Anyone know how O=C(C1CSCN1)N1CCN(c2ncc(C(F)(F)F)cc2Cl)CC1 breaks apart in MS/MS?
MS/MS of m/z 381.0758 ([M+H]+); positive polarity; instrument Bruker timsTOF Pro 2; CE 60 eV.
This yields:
weak (0-5%): 98.084 [C5H10N2+] 181.998 [C6H4ClF3N+] 209.009 [C7H5ClF3N2+] 235.025 [C9H7ClF3N2+] 263.044
medium (5-30%): 90.038 [C3H8NS+] 179.983 [C6H2ClF3N+] 187.048 [C8H6F3N2+] 196.014 197.010 221.009 [C8H5ClF3N2+] 249.040 [C10H9ClF3N2+]
strong (30-100%): 88.022 [C3H6NS+] 223.025 [C8H7ClF3N2+]
Collision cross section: 187.8
